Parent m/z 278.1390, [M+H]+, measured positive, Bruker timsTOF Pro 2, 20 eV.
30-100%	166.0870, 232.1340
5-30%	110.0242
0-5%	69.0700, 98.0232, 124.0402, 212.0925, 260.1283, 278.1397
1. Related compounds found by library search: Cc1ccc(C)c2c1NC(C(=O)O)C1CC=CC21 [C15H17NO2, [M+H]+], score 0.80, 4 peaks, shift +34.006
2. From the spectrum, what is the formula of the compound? C15H19NO4
3. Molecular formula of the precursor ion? C15H20NO4+
4. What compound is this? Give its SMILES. C(=O)(O)C(CC(C)C)N1C(=O)C2C3C=CC(C3)C2C1=O
